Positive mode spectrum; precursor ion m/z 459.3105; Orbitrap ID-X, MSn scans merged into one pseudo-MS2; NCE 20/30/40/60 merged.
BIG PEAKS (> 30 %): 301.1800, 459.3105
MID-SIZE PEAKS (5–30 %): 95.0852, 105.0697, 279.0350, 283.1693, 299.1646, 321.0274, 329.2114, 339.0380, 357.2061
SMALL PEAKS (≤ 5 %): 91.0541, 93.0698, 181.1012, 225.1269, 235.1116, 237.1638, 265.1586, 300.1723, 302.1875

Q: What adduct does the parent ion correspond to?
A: [M+H-H2O]+
Q: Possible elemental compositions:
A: C28H44O6 (0.0 ppm), C23H45ClN4O4 (+1.8 ppm), C22H45N4O5P (+2.2 ppm); 33 CHNOPSFCl formulas within 5 ppm
Q: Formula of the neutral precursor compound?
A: C28H44O6
Q: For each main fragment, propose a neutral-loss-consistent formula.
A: 357.2061 C22H29O4+, 329.2114 C21H29O3+, 301.1800 C19H25O3+, 299.1646 C19H23O3+, 283.1693 C19H23O2+, 265.1586 C19H21O+, 105.0697 C8H9+, 95.0852 C7H11+
Q: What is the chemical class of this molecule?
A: Lipids and lipid-like molecules > Steroids and steroid derivatives > Bile acids, alcohols and derivatives
Q: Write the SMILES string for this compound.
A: C1(O)CC2(C)C(CC1O)C(=O)C=C1C2CCC2(C)C(C(C)(O)C(O)CC(=C)C(C)C)CCC12O
Q: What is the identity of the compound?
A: Ergosta-7,24(28)-dien-6-one, 2,3,14,20,22-pentahydroxy-, (2beta,3beta,5beta,22R)-
Q: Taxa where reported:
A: Polyporus umbellatus
